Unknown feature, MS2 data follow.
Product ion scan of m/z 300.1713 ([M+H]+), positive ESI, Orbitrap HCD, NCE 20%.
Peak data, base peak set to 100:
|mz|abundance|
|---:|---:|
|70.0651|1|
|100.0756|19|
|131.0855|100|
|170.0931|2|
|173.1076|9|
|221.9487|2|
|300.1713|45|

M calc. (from [M+H]+): 300.1713 - 1.0073 = 299.1640 Da
Within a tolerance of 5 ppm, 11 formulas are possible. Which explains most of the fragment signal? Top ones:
C14H22FN3O3 -1.7 ppm, 92%
C8H23FN7O2P +1.8 ppm, 97%
C17H21N3O2 +2.2 ppm, 98%
C15H26NO3P -3.4 ppm, 91%
Result: C17H21N3O2 (+2.2 ppm, RDBE 9). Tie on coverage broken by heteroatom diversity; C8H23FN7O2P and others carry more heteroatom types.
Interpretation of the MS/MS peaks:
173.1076 C11H13N2+, loss of C6H9NO2
131.0855 C10H11+, loss of C7H11N3O2
100.0756 C5H10NO+, loss of C12H12N2O; methylene-morpholinium
Final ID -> CN1CCOC(c2nc(Cc3ccc4c(c3)CCC4)no2)C1 | C17H21N3O2
